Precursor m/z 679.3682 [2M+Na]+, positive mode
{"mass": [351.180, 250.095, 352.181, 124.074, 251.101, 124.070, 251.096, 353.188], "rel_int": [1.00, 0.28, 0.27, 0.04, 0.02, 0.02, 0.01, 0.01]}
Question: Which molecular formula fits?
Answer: C18H24N4O2
Question: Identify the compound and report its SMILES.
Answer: Cc1cc(C)n(-c2ccccc2CNC(=O)N2CCCC2CO)n1
Question: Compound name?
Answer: (2S)-N-{[2-(3,5-dimethyl-1H-pyrazol-1-yl)phenyl]methyl}-2-(hydroxymethyl)pyrrolidine-1-carboxamide
Question: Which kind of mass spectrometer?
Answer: Bruker timsTOF Pro 2
Question: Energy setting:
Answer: 20/40/60 eV combined
Question: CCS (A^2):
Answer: 250.7
